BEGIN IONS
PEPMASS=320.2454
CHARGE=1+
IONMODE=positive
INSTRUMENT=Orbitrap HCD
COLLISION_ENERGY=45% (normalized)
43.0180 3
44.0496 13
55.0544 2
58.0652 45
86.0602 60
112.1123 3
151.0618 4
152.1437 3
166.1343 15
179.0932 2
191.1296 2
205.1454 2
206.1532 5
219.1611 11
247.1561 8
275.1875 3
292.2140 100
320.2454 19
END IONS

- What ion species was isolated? [M+H]+
- Exact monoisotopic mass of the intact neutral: 319.2372
- Determine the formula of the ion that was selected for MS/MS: C17H30N5O+
- Major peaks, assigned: 292.2140 C15H26N5O+; 219.1611 C12H19N4+; 86.0602 C4H8NO+; 58.0652 C3H8N+; 44.0496 C2H6N+
- What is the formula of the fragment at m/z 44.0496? C2H6N+
- Neutral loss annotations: C2H4 (ethylene) to 292.2140
- Based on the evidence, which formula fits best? C17H29N5O
- RDBE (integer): 6
- What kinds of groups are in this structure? amide, aniline nitrogen, piperidine
- Assigned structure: CC1CC(C)CN(c2nnc(C3CCC3)n2CC(=O)N(C)C)C1
